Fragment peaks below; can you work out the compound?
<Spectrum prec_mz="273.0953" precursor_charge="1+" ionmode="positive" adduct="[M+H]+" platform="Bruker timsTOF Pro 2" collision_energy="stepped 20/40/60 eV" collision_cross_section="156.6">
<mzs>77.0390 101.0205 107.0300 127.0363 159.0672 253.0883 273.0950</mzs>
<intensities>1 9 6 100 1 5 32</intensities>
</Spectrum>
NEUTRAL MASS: 272.0874
PRECURSOR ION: C14H11F2N4+
FRAGMENTS: 253.0883 C14H10FN4+, 127.0363 C7H5F2+, 107.0300 C7H4F+
NEUTRAL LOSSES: FH (hydrogen fluoride) to 253.0883
FORMULA: C14H10F2N4
RDBE: 11
GROUPS: aniline nitrogen, benzene ring, pyridine, aryl fluoride
SMILES: Fc1ccc(CNc2ccc3nccnc3n2)c(F)c1
NAME: N-[(2,4-difluorophenyl)methyl]pyrido[2,3-b]pyrazin-6-amine
